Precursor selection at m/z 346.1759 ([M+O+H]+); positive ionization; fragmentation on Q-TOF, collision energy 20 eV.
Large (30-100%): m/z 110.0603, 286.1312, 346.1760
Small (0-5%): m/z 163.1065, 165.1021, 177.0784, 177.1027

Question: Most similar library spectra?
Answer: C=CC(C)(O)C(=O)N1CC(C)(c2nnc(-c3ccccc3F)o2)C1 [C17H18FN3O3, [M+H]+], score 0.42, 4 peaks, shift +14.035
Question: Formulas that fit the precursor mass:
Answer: C18H23N3O3 (-0.7 ppm), C17H28ClNO3 (-6.3 ppm), C11H28N3O6P (+6.5 ppm), C14H19N9O (+7.5 ppm), C10H28ClN7OS (-8.3 ppm); 34 CHNOPSFCl formulas within 10 ppm
Question: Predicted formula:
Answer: C18H23N3O3
Question: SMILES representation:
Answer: Cc1ccoc1C(=O)N1CCC(Oc2ccnc(CN(C)C)c2)C1
